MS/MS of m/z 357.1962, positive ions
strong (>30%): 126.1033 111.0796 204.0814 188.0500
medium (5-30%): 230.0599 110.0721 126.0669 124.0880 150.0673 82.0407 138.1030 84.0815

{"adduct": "[M+H]+", "formula": "C16H28N4O3S", "fragments": "126.1033 C6H12N3+, 124.0880 C6H10N3+, 111.0796 C7H11O+, 110.0721 C5H8N3+, 82.0407 C3H4N3+", "smiles": "C(=O)(CS(=O)(=O)c1nnc(C(C)C)n1C)NC1CCCCCCC1", "name": "N-cyclooctyl-2-{[4-methyl-5-(propan-2-yl)-4H-1,2,4-triazol-3-yl]sulfonyl}acetamide", "instrument": "Bruker timsTOF Pro 2", "collision_energy": "60 eV", "ccs": "190.0"}
